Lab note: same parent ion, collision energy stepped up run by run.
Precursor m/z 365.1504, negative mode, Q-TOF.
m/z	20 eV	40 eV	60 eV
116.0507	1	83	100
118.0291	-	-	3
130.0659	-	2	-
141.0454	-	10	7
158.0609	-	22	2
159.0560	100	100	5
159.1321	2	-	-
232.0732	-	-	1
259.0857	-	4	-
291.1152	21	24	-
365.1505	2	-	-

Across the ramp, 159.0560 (C9H7N2O-) is the base peak at the low end and 116.0507 (C8H6N-) at the high end.
1. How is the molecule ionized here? [M-H]-
2. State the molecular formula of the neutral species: C21H22N2O4
3. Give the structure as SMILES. COC(=O)CC(C)(NC(=O)c1cc2ccccc2[nH]1)c1cccc(OC)c1
